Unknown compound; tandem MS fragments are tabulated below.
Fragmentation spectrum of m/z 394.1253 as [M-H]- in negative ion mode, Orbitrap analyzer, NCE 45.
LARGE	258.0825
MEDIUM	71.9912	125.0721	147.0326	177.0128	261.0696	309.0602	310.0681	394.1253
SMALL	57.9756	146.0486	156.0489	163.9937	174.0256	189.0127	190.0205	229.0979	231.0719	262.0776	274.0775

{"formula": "C18H25N3O3S2", "smiles": "CCC(C)C(=O)Nc1nc(-c2ccc(S(=O)(=O)N(CC)CC)cc2)cs1", "name": "FASN-IN-1"}
